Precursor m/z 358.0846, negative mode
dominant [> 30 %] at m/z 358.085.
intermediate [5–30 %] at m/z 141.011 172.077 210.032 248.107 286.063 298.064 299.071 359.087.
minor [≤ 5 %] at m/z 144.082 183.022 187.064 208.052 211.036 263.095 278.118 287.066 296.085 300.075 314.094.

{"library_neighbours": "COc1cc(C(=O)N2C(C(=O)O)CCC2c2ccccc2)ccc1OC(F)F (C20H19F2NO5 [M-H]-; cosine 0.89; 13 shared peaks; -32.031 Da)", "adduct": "[M-H]-", "neutral_mass": "359.0924", "candidate_formulas": "C19H18ClNO4 (-1.6 ppm), C13H18F4NO4P (+2.6 ppm), C14H18FN3O5S (-9.0 ppm); 108 CHNOPSFCl formulas within 10 ppm", "formula": "C19H18ClNO4", "fragments": "299.071 C17H14ClNO2-; 298.064 C17H13ClNO2-; 286.063 C16H13ClNO2-; 248.107 C17H14NO-; 210.032 C10H9ClNO2-; 172.077 C11H10NO-; 144.082 C10H10N-; 141.011 C7H6ClO-", "name": "(5S)-1-(4-chloro-3-methoxybenzoyl)-5-phenylpyrrolidine-2-carboxylic acid", "smiles": "COc1cc(C(=O)N2C(C(=O)O)CCC2c2ccccc2)ccc1Cl", "instrument": "Bruker timsTOF Pro 2", "collision_energy": "20 eV", "ccs": "183.7"}
